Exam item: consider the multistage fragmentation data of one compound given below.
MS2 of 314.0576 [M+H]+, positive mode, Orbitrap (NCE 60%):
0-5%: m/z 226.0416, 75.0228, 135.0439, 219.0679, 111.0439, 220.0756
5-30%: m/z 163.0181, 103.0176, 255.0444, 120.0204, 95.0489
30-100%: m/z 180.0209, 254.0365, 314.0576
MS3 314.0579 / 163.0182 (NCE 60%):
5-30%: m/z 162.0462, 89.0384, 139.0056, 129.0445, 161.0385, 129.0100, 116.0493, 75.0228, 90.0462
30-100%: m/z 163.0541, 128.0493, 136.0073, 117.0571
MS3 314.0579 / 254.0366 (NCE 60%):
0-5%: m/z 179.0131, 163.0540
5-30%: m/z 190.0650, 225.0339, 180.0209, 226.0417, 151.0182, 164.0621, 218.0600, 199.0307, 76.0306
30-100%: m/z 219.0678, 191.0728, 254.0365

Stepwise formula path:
C17H13ClNO3+, minus C2H4O2 gives C15H9ClNO+
Q: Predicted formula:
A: C17H12ClNO3
Q: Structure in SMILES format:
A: c1(Oc2ccnc3cc(Cl)ccc23)ccc(C(=O)OC)cc1
